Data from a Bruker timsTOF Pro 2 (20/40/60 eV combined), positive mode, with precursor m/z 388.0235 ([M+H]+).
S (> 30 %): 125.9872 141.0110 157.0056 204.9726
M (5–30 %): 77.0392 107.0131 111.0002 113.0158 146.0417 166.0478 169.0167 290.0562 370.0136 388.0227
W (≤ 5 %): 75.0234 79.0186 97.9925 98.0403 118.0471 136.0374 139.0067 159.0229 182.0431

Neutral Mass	387.0155
Formula	C13H13ClF3NO5S
Rdbe	6
Smiles	COc1ccc(S(=O)(=O)N2CCC(C(=O)O)(C(F)(F)F)C2)cc1Cl
